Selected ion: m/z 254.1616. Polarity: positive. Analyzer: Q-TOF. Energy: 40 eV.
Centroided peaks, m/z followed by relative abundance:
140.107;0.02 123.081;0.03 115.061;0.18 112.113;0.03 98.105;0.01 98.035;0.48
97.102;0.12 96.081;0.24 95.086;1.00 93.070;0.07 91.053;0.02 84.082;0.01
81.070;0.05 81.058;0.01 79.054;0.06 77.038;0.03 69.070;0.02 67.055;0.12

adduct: [M+H]+
formula: C11H19N5O2
smiles: CC1(N)CCCCC1C(=O)NCc1n[nH]c(=O)[nH]1
name: 2-amino-2-methyl-N-[(5-oxo-4,5-dihydro-1H-1,2,4-triazol-3-yl)methyl]cyclohexane-1-carboxamide
